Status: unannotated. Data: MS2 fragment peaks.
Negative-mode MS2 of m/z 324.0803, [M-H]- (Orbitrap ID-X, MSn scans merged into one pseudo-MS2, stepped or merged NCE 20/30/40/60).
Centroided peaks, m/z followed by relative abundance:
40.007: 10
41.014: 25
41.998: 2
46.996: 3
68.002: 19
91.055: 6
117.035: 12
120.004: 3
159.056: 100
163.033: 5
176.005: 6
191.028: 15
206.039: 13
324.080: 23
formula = C17H15N3O2S
smiles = c1ccc(CC(=O)Nc2nnc(-c3ccccc3SC)o2)cc1
